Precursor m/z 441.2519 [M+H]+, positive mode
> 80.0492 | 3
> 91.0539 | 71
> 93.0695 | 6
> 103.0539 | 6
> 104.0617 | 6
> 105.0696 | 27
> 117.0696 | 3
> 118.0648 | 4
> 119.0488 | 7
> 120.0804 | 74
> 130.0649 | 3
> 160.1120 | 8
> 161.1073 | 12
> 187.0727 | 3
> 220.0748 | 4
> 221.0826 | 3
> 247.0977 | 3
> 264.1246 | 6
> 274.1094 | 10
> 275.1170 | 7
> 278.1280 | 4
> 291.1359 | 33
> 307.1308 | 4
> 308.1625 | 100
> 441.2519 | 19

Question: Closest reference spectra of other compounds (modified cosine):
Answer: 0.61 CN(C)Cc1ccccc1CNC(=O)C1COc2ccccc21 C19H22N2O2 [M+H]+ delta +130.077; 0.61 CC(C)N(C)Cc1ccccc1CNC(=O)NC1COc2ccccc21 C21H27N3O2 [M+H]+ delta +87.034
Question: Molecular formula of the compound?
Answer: C25H28N8
Question: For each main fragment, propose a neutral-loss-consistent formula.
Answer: 308.1625 C16H18N7+; 291.1359 C16H15N6+; 120.0804 C8H10N+; 105.0696 C8H9+; 91.0539 C7H7+
Question: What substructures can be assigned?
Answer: primary amine; tertiary amine; benzene ring; piperazine; pyrimidine
Question: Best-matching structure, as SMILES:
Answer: NCc1cccc(CNc2ncnc3c(N4CCN(Cc5ccccc5)CC4)ncnc23)c1
Question: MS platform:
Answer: Orbitrap ID-X
Question: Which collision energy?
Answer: NCE 20/30/60 merged
